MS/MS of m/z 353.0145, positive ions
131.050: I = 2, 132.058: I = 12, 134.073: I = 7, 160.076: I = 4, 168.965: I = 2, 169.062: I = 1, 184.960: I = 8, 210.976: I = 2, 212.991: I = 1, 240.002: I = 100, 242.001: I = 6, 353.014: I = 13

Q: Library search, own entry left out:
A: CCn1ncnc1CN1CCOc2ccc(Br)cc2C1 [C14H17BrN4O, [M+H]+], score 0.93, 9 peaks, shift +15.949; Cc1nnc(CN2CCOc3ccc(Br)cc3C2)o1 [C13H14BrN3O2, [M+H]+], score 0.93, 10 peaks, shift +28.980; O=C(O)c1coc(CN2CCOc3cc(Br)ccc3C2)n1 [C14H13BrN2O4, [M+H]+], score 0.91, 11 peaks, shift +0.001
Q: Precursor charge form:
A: [M+H]+
Q: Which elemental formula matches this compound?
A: C14H13BrN2O4
Q: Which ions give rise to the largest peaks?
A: 240.002 C10H11BrNO+, 184.960 C7H6BrO+, 160.076 C10H10NO+, 134.073 C9H10O+, 132.058 C9H8O+
Q: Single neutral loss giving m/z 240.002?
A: C4H3NO3
Q: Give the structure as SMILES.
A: O=C(O)c1coc(CN2CCOc3ccc(Br)cc3C2)n1
Q: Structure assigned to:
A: 2-[(7-bromo-2,3,4,5-tetrahydro-1,4-benzoxazepin-4-yl)methyl]-1,3-oxazole-4-carboxylic acid
Q: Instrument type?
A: Bruker timsTOF Pro 2
Q: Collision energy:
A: 20/40/60 eV combined
Q: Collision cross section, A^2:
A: 173.4
